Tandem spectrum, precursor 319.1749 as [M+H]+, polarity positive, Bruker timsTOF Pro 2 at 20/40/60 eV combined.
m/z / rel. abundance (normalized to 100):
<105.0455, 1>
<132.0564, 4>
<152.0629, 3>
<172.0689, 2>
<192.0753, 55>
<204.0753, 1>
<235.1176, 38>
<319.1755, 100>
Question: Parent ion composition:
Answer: C14H22F3N4O+
Question: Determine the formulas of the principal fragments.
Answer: 235.1176 C9H14F3N4+; 192.0753 C7H9F3N3+
Question: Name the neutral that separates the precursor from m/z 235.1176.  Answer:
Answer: C5H8O
Question: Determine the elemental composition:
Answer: C14H21F3N4O
Question: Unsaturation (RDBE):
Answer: 5
Question: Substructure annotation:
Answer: amide, trifluoromethyl
Question: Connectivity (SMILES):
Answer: CCCCC(=O)N(C)Cc1nnc2n1CCCC2C(F)(F)F
Question: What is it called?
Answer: N-methyl-N-{[8-(trifluoromethyl)-5H,6H,7H,8H-[1,2,4]triazolo[4,3-a]pyridin-3-yl]methyl}pentanamide
